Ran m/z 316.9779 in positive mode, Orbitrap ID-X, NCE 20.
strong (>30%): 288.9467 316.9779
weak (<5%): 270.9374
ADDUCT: [M+H]+
FORMULA: C10H9IN2O2
GROUPS: ester, pyridine, imidazole
SMILES: CCOC(=O)c1cn2cc(I)ccc2n1
